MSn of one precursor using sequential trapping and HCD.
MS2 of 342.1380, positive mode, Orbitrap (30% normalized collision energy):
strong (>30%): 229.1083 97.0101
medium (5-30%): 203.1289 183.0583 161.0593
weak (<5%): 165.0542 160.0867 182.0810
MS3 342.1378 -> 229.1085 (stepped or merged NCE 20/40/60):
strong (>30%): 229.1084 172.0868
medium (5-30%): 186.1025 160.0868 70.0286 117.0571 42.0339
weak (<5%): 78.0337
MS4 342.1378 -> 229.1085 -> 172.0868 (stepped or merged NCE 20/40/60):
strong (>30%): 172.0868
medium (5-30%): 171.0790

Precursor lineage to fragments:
C17H20N5OS+ -(C5H7NS)-> C12H13N4O+ -(C2H3NO)-> C10H10N3+
Adduct: [M+H]+
Formula: C17H19N5OS
Smiles: Cc1cc(-c2cccnc2)nn1CCNC(=O)NCc1cccs1
